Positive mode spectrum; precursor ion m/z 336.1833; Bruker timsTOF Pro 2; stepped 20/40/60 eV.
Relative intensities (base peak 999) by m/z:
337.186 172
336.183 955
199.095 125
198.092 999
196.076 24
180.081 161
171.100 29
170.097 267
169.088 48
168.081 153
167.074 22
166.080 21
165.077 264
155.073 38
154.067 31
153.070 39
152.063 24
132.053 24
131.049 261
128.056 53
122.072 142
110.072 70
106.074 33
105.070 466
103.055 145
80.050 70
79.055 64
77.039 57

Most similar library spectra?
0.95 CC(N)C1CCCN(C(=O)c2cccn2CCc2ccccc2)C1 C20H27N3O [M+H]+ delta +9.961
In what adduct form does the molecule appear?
[M+H]+
Computed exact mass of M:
335.1746
Elemental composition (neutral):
C19H21N5O
Which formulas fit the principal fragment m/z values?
198.092 C13H12NO+; 180.081 C13H10N+; 170.097 C12H12N+; 165.077 C7H9N4O+; 105.070 C8H9+
Any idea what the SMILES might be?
O=C(NCc1nnc2n1CCC2)c1cccn1CCc1ccccc1
